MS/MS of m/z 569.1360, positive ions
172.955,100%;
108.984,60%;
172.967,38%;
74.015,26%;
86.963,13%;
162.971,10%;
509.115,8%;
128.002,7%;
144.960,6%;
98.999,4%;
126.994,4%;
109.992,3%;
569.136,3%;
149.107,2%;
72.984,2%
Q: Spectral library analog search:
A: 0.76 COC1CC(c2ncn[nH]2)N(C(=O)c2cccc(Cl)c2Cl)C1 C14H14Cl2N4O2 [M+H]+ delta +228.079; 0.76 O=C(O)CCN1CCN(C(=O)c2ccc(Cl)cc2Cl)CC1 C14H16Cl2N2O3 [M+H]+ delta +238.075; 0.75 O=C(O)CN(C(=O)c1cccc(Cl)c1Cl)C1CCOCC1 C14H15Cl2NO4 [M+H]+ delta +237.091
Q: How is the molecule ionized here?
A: [M+H]+
Q: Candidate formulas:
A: C24H18F6N6O4 (-1.1 ppm), C28H26Cl2N4O5 (+1.2 ppm), C31H24N2O7S (-3.0 ppm), C17H28Cl2F2N6O9 (+4.3 ppm), C23H34Cl2F4O3S2 (+4.3 ppm); 416 CHNOPSFCl formulas within 5 ppm
Q: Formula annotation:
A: C28H26Cl2N4O5
Q: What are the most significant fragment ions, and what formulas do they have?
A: 509.115 C26H23Cl2N4O3+, 172.955 C7H3Cl2O+, 144.960 C6H3Cl2+, 108.984 C6H2Cl+, 74.015 C6H2+
Q: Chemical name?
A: Carotegrast methyl
Q: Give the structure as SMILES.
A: COC(=O)C(Cc1ccc(-n2c(=O)c3cc(N(C)C)ccc3n(C)c2=O)cc1)NC(=O)c1c(Cl)cccc1Cl
Q: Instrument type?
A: Orbitrap ID-X, MSn scans merged into one pseudo-MS2
Q: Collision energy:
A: NCE 20/30/40/60 merged
